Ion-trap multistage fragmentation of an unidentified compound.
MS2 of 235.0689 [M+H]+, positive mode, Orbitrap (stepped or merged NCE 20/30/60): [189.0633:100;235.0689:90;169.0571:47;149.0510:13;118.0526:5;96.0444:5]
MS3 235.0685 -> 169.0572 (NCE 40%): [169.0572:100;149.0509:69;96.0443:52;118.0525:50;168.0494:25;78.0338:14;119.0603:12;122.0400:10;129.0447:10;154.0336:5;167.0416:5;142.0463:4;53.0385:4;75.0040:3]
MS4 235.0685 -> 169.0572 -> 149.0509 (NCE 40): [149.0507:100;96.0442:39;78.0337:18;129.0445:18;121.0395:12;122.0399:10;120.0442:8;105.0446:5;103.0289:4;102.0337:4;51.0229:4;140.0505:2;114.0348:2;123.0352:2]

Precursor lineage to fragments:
C9H10F3N2O2+ -(CH3FO2)-> C8H7F2N2+ -(FH)-> C8H6FN2+
- Best-fit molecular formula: C9H9F3N2O2
- SMILES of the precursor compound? O=C(O)C1CCCn2cc(C(F)(F)F)nc21
